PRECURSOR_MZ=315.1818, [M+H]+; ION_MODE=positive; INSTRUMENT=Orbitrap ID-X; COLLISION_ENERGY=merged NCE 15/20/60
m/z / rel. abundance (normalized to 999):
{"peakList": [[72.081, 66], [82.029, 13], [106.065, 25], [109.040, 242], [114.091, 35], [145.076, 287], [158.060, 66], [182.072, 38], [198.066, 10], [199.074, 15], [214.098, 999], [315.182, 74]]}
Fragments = 214.098 C12H12N3O+, 145.076 C9H9N2+, 109.040 C5H5N2O+
Formula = C17H22N4O2
Rdbe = 9
Smiles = CC(C)N(Cc1ccc(Nc2nccc(OC)n2)cc1)C(C)=O
